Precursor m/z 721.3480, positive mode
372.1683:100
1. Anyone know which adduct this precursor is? [2M+Na]+
2. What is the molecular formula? C21H23N3O2
3. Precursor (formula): C42H46N6NaO4+
4. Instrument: Bruker timsTOF Pro 2
5. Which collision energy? 60 eV
6. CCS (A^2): 273.3
